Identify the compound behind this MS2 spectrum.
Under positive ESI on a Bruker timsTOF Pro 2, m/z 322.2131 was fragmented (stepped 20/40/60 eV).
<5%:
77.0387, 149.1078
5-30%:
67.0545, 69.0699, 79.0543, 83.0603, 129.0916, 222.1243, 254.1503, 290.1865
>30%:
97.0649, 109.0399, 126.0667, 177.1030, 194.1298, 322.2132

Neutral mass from [M+H]+: 322.2131 - 1.0073 = 321.2058 Da.
Entry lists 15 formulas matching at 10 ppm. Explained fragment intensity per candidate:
C10H27N9OS -0.3 ppm, 35%
C17H27N3O3 +1.8 ppm, 100%
C12H28ClN7O +4.5 ppm, 46%
C11H28N7O2P +5.0 ppm, 44%
C10H24FN9O2 +6.6 ppm, 39%
Assigned: C17H27N3O3; ppm error +1.8; rings + double bonds 6.
Identify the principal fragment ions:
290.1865 C16H24N3O2+, loss of methanol (CH4O)
254.1503 C12H20N3O3+, loss of C5H8
194.1298 C10H16N3O+, loss of C7H12O2
177.1030 C10H13N2O+, loss of C7H15NO2
129.0916 C7H13O2+, loss of C10H15N3O
126.0667 C5H8N3O+, loss of C12H20O2
109.0399 C5H5N2O+, loss of C12H23NO2
97.0649 C6H9O+, loss of C11H19N3O2
69.0699 C5H9+, loss of C12H19N3O3
Fragment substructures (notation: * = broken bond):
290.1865 *CC1(NC(=O)c2cc(C)n(C(C)C3CC3)n2)CCOCC1
254.1503 *n1nc(C(=O)NC2(COC)CCOCC2)cc1C
194.1298 *NC(=O)c1cc(C)n(C(C)C2CC2)n1
177.1030 *C(=O)c1cc(C)n(C(C)C2CC2)n1
The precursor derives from 1-(1-cyclopropylethyl)-N-[4-(methoxymethyl)oxan-4-yl]-5-methyl-1H-pyrazole-3-carboxamide (C17H27N3O3), SMILES COCC1(NC(=O)c2cc(C)n(C(C)C3CC3)n2)CCOCC1.
Similar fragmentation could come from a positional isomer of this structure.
